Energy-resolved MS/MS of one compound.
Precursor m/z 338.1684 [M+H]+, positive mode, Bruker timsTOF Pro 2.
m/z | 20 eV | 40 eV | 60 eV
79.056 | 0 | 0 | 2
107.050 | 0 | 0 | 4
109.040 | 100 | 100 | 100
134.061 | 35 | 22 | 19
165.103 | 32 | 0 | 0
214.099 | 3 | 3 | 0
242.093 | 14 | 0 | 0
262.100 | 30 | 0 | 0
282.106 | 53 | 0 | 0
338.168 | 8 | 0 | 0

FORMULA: C17H21F2N3O2
SMILES: Cc1cccc(OC(F)F)c1NC(=O)c1cc(C)n(C(C)(C)C)n1
